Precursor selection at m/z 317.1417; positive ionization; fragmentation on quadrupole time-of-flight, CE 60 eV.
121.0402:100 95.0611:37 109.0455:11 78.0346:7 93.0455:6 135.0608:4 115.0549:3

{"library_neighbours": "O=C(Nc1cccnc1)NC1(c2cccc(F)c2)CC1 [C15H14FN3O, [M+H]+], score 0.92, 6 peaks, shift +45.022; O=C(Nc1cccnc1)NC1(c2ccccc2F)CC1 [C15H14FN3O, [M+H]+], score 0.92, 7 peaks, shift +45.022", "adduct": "[M+H]+", "formula": "C16H17FN4O2", "fragments": "135.0608 C9H8F+, 109.0455 C7H6F+", "smiles": "c1cc(NC(=O)NCC(Cc2ccc(F)cc2)C(N)=O)ccn1"}
